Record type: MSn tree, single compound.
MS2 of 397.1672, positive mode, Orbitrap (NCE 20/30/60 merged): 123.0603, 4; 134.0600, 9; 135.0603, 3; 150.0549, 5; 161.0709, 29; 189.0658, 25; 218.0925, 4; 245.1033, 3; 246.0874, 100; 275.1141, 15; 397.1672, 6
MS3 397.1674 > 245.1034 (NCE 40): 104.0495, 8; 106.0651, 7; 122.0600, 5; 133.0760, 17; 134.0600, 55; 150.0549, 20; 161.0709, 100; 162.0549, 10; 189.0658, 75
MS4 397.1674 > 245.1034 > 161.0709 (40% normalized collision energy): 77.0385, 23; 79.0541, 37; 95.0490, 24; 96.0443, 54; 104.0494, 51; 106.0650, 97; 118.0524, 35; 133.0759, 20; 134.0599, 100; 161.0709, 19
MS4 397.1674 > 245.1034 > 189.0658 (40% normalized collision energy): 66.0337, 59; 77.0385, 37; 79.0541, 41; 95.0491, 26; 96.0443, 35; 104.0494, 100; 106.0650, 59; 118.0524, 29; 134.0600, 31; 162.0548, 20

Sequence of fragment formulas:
C21H22FN4O3+ -(C9H9FO)-> C12H13N4O2+ -(C2H4N2)-> C10H9N2O2+
adduct: [M+H]+
formula: C21H21FN4O3
smiles: CCc1c(C(=O)N2CCC2c2cccc(F)c2)cnc2c1c(=O)n(C)c(=O)n2C
